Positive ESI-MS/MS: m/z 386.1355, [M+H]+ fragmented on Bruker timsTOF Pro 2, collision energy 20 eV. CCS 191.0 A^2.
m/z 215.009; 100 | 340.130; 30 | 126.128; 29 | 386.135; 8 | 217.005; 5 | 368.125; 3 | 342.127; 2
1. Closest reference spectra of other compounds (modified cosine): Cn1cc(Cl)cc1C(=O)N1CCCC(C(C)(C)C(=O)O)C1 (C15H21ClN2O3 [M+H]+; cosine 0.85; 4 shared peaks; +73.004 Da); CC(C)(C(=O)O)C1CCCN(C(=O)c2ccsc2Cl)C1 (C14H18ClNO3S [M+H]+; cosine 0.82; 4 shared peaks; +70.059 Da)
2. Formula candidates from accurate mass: C20H15N7O2 (-1.3 ppm), C17H21F2N3O3S (+2.7 ppm), C17H21F6NS (-4.3 ppm), C16H23N3O6S (-6.6 ppm); 116 CHNOPSFCl formulas within 10 ppm
3. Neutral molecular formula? C17H21F2N3O3S
4. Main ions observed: 340.130 C16H20F2N3OS+, 215.009 C8H5F2N2OS+, 126.128 C8H16N+
5. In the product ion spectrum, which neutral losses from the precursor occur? CH2O2 (formic acid (or H2O + CO)) to 340.130
6. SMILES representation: Cn1nc(C(F)F)c2cc(C(=O)NC(CC3CCCCC3)C(=O)O)sc21
